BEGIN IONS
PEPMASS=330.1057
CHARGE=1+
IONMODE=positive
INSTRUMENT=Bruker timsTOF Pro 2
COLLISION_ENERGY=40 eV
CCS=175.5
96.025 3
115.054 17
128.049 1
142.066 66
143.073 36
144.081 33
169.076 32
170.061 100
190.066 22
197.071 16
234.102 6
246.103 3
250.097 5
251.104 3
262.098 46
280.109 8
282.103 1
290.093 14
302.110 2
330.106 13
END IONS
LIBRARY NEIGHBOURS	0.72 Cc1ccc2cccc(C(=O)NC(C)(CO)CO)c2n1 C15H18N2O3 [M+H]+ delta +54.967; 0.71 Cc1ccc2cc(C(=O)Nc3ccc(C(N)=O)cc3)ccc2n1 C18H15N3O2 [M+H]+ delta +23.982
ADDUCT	[M+H]+
FORMULA	C17H13F2N3O2
FRAGMENTS	262.098 C16H12N3O+; 143.073 C10H9N+; 142.066 C10H8N+
SMILES	Cc1ccc2cc(C(=O)Nc3ncccc3OC(F)F)ccc2n1
